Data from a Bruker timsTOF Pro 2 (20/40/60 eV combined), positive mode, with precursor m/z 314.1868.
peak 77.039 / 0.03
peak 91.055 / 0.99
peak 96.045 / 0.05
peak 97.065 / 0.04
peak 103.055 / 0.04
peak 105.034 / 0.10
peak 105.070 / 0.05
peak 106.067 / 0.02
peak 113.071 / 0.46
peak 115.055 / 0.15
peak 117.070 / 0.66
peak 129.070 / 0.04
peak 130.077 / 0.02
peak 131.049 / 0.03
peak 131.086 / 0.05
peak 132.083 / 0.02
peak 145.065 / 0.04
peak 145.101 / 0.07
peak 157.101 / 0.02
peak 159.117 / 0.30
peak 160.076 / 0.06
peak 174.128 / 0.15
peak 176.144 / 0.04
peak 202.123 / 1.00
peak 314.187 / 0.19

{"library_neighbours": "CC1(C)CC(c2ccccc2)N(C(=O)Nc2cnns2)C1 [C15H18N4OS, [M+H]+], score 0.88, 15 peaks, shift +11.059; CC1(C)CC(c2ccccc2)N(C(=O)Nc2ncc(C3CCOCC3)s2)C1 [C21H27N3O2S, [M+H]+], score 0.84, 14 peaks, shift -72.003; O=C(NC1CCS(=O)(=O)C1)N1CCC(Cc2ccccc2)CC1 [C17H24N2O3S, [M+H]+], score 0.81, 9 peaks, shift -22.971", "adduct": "[M+H]+", "candidate_formulas": "C18H23N3O2 (+1.6 ppm), C13H24ClN7 (+4.3 ppm), C11H20FN9O (+6.5 ppm); 26 CHNOPSFCl formulas within 10 ppm", "formula": "C18H23N3O2", "fragments": "202.123 C13H16NO+, 174.128 C12H16N+, 159.117 C12H15+, 117.070 C9H9+, 115.055 C9H7+, 113.071 C5H9N2O+, 105.034 C7H5O+, 91.055 C7H7+", "smiles": "Cc1cc(CNC(=O)N2CC(C)(C)CC2c2ccccc2)no1", "name": "4,4-dimethyl-N-[(5-methyl-1,2-oxazol-3-yl)methyl]-2-phenylpyrrolidine-1-carboxamide"}
